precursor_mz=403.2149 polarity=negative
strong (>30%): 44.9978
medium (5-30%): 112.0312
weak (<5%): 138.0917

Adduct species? [M+HCOO]-. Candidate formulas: C20H27FN4O (-0.5 ppm), C20H35FS2 (+0.8 ppm), C11H30N6O7 (-2.5 ppm), C13H24F2N10 (+3.8 ppm), C17H33F3O2S (+3.8 ppm); 16 CHNOPSFCl formulas within 5 ppm. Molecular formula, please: C20H27FN4O. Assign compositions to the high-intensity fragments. 112.0312 C4H3FN3-. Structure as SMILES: O=C(NC12CCCC1N(c1cc(F)ncn1)CCC2)C1CC2CCCC21. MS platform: Orbitrap ID-X. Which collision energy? NCE 60.
